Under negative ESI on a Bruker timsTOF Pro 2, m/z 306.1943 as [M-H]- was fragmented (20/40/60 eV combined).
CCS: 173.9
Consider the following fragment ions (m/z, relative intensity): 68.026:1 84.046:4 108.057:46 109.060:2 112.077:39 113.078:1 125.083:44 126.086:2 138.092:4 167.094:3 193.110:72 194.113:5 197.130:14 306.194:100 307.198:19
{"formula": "C15H25N5O2", "smiles": "N(C(=O)C1CCCC1)C(C)CC(=O)NC(CC)c1nnc[nH]1", "name": "3-(cyclopentylformamido)-N-[1-(4H-1,2,4-triazol-3-yl)propyl]butanamide"}
